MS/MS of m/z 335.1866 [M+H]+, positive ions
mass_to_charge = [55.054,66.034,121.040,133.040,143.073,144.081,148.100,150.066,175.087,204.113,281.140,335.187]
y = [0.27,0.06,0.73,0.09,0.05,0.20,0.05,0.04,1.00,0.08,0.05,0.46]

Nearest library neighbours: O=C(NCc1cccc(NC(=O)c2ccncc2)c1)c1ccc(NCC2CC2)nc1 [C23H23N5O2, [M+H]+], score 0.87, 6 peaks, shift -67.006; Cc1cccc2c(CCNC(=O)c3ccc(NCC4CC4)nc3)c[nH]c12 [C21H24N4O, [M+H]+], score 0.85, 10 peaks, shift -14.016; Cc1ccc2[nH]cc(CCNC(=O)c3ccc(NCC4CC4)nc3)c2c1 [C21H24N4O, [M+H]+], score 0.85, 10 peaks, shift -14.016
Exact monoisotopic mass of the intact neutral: 334.1794
Which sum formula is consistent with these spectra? C20H22N4O
What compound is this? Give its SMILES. c1(CCNC(=O)c2ccc(NCC3CC3)nc2)c[nH]c2ccccc12
Name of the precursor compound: 6-[(cyclopropylmethyl)amino]-N-[2-(1H-indol-3-yl)ethyl]pyridine-3-carboxamide
Instrument: Orbitrap ID-X
CE: NCE 20/30/60 merged
